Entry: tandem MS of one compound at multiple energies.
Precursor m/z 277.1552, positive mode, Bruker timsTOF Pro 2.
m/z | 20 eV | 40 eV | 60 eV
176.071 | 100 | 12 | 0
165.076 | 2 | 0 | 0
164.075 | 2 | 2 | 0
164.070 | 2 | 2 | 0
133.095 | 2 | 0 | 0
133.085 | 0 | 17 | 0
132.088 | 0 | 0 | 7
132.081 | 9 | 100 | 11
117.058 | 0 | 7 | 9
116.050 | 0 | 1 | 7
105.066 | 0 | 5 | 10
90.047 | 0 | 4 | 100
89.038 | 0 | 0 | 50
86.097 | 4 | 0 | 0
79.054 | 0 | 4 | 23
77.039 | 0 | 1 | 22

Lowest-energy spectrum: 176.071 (C10H10NO2+) on top. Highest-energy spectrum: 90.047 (C7H6+) on top.
1. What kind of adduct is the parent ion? [M+H]+
2. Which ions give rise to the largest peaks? 176.071 C10H10NO2+, 132.081 C9H10N+, 90.047 C7H6+, 89.038 C7H5+, 79.054 C6H7+, 77.039 C6H5+
3. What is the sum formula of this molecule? C15H20N2O3
4. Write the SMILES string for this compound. CCC(C)C(=O)NCc1ccc(N2CCOC2=O)cc1
5. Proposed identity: 2-methyl-N-{[4-(2-oxo-1,3-oxazolidin-3-yl)phenyl]methyl}butanamide
